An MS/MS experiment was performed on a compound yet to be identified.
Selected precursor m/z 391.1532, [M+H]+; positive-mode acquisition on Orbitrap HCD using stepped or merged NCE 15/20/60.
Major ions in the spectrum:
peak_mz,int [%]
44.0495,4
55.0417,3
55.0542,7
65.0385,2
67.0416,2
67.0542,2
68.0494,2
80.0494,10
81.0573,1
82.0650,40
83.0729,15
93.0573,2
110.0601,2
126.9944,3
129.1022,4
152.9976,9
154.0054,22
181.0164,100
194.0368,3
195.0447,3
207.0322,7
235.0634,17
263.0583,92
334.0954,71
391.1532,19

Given [M+H]+, one obtains M = 391.1532 - 1.0073 = 390.1459 Da.
We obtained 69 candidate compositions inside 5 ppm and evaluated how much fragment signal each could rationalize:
C19H23ClN4O3 +0.1 ppm, 100%
C18H23N4O4P +0.6 ppm, 100%
C17H19FN6O4 +1.9 ppm, 100%
Fragment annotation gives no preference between C19H23ClN4O3 and C18H23N4O4P; C19H23ClN4O3 is the formula (+0.1 ppm, RDBE 10).
Peak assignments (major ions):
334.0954 C16H17ClN3O3+, loss of C3H7N
263.0583 C13H12ClN2O2+, loss of C6H12N2O
235.0634 C12H12ClN2O+, loss of C7H12N2O2
207.0322 C10H8ClN2O+, loss of C9H16N2O2
181.0164 C8H6ClN2O+, loss of C11H18N2O2
154.0054 C7H5ClNO+, loss of C12H19N3O2
83.0729 C5H9N+, loss of C14H15ClN3O3
82.0650 C5H8N+, loss of C14H16ClN3O3
80.0494 C5H6N+, loss of C14H18ClN3O3
Cleavage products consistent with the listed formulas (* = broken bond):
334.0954 *C(=O)CN(C)C(=O)C1CCN(c2noc3ccc(Cl)cc23)CC1
263.0583 *C(=O)C1CCN(c2noc3ccc(Cl)cc23)CC1
235.0634 *C1CCN(c2noc3ccc(Cl)cc23)CC1
154.0054 *c1noc2ccc(Cl)cc12
The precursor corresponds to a C19H23ClN4O3 species with structure CN(CC(=O)NC1CC1)C(=O)C1CCN(c2noc3ccc(Cl)cc23)CC1.
